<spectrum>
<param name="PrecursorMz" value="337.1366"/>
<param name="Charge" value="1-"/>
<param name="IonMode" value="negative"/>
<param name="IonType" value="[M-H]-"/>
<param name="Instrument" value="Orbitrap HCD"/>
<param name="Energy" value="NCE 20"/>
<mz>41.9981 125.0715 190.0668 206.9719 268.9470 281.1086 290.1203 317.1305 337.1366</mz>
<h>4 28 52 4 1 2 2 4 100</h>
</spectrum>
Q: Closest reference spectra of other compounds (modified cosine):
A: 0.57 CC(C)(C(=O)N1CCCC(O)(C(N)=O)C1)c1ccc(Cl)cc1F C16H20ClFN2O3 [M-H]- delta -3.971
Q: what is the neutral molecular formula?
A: C17H20F2N2O3
Q: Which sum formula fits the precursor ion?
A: C17H19F2N2O3-
Q: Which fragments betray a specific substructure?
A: 41.9981 = cyanate
Q: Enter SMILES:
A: NC(=O)C1(O)CCN(C(=O)C2(c3ccc(F)cc3F)CCC2)CC1
